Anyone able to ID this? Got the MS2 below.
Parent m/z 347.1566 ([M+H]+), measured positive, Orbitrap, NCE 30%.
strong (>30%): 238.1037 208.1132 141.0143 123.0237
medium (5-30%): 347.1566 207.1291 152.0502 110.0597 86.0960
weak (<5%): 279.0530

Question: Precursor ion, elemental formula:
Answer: C19H21F2N2O2+
Question: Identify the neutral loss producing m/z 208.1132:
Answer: C7H6FNO
Question: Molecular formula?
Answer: C19H20F2N2O2
Question: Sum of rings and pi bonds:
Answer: 10
Question: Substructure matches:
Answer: amide, benzene ring, aryl fluoride
Question: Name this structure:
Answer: 2-fluoro-N-{3-[(2-fluorobenzoyl)amino]-2,2-dimethylpropyl}benzamide
Question: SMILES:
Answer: Fc1ccccc1C(=O)NCC(C)(C)CNC(=O)c1ccccc1F
